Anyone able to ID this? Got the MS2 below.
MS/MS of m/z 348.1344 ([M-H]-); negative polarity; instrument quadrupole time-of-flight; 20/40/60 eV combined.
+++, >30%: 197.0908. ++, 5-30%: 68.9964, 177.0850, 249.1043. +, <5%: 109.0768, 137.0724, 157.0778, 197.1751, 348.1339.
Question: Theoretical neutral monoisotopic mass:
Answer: 349.1413
Question: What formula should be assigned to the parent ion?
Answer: C15H18F4N3O2-
Question: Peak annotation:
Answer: 249.1043 C13H14FN2O2-; 197.0908 C7H12F3N2O-; 177.0850 C7H11F2N2O-; 68.9964 CF3-
Question: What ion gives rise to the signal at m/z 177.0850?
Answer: C7H11F2N2O-
Question: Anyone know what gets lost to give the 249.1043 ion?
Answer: C2H4F3N
Question: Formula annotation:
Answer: C15H19F4N3O2
Question: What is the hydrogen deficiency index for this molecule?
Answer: 6
Question: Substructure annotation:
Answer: amide; urea; benzene ring; trifluoromethyl; aryl fluoride
Question: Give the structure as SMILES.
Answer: O=C(NCC(F)(F)F)C(CCC)NC(=O)NCc1ccc(F)cc1
